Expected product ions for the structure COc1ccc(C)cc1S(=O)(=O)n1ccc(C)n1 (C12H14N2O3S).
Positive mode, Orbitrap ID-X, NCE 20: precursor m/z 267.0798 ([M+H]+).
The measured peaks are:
91.054	17
93.070	70
95.049	4
109.065	14
119.060	6
121.065	15
137.060	30
185.027	100
267.080	6
